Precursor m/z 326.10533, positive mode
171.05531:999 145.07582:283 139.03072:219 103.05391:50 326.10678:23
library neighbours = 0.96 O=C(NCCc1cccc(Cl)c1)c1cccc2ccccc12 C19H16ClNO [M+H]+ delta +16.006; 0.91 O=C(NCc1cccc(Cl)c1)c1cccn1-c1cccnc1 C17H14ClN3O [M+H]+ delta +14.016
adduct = [M+H]+
neutral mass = 325.0982
formula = C18H16ClN3O
smiles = O=C(NCCc1ccc(Cl)cc1)c1cccn1-c1cccnc1
name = N-[2-(4-CHLOROPHENYL)ETHYL]-1-(PYRIDIN-3-YL)-1H-PYRROLE-2-CARBOXAMIDE
instrument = Orbitrap ID-X
collision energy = NCE 45
